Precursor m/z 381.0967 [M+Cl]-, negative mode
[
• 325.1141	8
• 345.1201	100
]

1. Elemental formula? C14H20F2N4O2S
2. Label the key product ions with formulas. 345.1201 C14H19F2N4O2S-; 325.1141 C14H18FN4O2S-
3. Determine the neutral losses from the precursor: ClH (hydrogen chloride) to 345.1201
4. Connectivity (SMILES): O=S(=NC)(c1ccc(NC(=O)N2CCC(F)(F)C2)cc1)N(C)C
5. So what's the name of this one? 3,3-difluoro-N-[4-(trimethyl-S-aminosulfonimidoyl)phenyl]pyrrolidine-1-carboxamide
6. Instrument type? Orbitrap ID-X
7. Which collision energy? 20% (normalized)
